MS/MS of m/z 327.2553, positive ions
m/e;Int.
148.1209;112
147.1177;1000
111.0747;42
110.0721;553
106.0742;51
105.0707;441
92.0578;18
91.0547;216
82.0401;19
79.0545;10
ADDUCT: [M+H]+
NEUTRAL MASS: 326.2470
FORMULA: C20H30N4
GROUPS: secondary amine; benzene ring
SMILES: C1CCc2nnc(C(NCc3ccc(CC(C)C)cc3)C(C)C)n21
INSTRUMENT: Bruker timsTOF Pro 2
COLLISION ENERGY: 40 eV
CCS: 180.0
